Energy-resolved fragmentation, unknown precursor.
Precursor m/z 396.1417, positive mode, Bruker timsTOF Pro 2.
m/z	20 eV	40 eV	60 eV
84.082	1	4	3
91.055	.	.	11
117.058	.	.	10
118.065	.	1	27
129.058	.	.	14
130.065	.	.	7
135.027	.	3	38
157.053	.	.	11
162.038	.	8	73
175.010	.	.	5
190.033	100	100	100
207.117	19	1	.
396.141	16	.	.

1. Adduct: [M+H]+
2. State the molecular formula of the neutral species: C18H25N3O3S2
3. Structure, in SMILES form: N1(C(=O)c2c[nH]cc2-c2ccc(C)s2)CCC(N(CC)S(C)(=O)=O)CC1
4. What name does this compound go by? N-ethyl-N-{1-[4-(5-methylthiophen-2-yl)-1H-pyrrole-3-carbonyl]piperidin-4-yl}methanesulfonamide
